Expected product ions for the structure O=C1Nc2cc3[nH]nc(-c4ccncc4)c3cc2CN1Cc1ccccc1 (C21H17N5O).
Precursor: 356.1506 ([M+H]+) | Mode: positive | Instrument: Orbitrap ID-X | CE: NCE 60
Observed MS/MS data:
mz 91.0541 rel 40.9 label C7H7+
mz 166.0654 rel 4.7
mz 167.0732 rel 16.0
mz 168.0811 rel 11.2
mz 181.0763 rel 12.5
mz 195.0920 rel 11.3
mz 210.0904 rel 68.6
mz 223.0984 rel 13.8 label C13H11N4+
mz 224.1062 rel 14.1
mz 236.0935 rel 100.0 label C13H10N5+
mz 237.0776 rel 4.7 label C13H9N4O+
mz 250.0854 rel 26.0 label C14H10N4O+
mz 251.0933 rel 13.9 label C14H11N4O+
mz 264.0886 rel 89.7 label C14H10N5O+
mz 328.1562 rel 6.6 label C20H18N5+
mz 356.1514 rel 22.4 label C21H18N5O+
